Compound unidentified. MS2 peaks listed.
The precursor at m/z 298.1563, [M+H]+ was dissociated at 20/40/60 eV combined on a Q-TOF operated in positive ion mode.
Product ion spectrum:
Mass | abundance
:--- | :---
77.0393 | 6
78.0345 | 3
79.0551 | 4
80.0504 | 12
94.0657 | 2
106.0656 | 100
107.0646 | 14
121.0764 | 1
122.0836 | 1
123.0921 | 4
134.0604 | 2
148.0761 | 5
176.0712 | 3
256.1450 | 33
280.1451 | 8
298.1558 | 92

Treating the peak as [M+H]+ leaves a neutral of 298.1563 - 1.0073 = 297.1490 Da.
22 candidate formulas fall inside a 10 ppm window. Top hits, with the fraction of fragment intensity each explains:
C15H24NO3P -1.2 ppm, 61%
C17H19N3O2 +4.4 ppm, 80%
C10H16FN9O +9.6 ppm, 75%
The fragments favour C17H19N3O2 (+4.4 ppm; RDBE 10).
Formulas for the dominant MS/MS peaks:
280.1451 C17H18N3O+, loss of water (H2O)
256.1450 C15H18N3O+, loss of ketene (C2H2O)
148.0761 C9H10NO+, loss of C8H10N2O
123.0921 C7H11N2+, loss of C10H9NO2
106.0656 C7H8N+, loss of C10H12N2O2
80.0504 C5H6N+, loss of C12H14N2O2
77.0393 C6H5+, loss of C11H15N3O2; phenyl
Which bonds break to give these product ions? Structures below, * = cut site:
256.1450 *Nc1ccc(CC(=O)NC(C)c2ccncc2)cc1
148.0761 *Cc1ccc(NC(C)=O)cc1
123.0921 *NC(C)c1ccncc1
106.0656 *C(C)c1ccncc1
The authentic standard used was 2-(4-acetamidophenyl)-N-[1-(pyridin-4-yl)ethyl]acetamide, C17H19N3O2, SMILES CC(=O)Nc1ccc(CC(=O)NC(C)c2ccncc2)cc1.
FYI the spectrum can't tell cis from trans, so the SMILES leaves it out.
